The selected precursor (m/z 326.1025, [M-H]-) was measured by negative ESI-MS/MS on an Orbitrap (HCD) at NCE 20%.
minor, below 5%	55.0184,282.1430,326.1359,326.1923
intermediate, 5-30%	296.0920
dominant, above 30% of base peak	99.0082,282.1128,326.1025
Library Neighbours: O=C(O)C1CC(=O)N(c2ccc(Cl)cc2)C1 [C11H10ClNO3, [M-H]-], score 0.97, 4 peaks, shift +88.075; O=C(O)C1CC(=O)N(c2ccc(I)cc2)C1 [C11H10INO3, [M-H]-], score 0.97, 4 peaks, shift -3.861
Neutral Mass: 327.1107
Formula: C18H17NO5
Fragments: 296.0920 C17H14NO4-, 282.1128 C17H16NO3-, 99.0082 C4H3O3-
Rdbe: 11
Class: Diphenylethers
Smiles: COc1ccccc1Oc1ccc(N2CC(C(=O)O)CC2=O)cc1
